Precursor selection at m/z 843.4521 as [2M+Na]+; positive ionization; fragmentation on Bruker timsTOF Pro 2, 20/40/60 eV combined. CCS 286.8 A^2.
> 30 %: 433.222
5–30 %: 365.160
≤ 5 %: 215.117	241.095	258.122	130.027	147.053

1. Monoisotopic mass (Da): 410.2318
2. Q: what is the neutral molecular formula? C23H30N4O3
3. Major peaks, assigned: 433.222 C23H30N4NaO3+; 365.160 C20H21N4O3+
4. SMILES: Cc1cc(C)c(NC(=O)CNC(=O)NCc2cccnc2OC2CCCC2)c(C)c1
